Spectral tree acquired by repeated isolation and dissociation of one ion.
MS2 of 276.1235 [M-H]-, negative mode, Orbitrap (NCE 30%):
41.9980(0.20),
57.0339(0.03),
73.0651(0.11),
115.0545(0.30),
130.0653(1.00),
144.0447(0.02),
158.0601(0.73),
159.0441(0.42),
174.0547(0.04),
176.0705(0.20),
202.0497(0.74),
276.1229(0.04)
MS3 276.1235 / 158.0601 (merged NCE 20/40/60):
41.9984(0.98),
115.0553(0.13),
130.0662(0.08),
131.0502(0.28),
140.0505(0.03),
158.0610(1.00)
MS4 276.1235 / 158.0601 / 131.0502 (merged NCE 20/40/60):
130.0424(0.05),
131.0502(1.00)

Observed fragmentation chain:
C15H18NO4-, minus C5H10O3 gives C10H8NO-, minus CHN gives C9H7O-
Formula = C15H19NO4
Class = Organoheterocyclic compounds > Tetrahydroisoquinolines
Smiles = CC(C)(C)OC(=O)N1Cc2ccccc2CC1C(=O)O
Name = Boc-D-Tic-OH
